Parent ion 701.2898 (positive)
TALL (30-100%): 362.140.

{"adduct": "[2M+Na]+", "neutral_mass": "339.1495", "formula": "C18H18FN5O", "instrument": "Bruker timsTOF Pro 2", "collision_energy": "60 eV", "ccs": "253.3"}
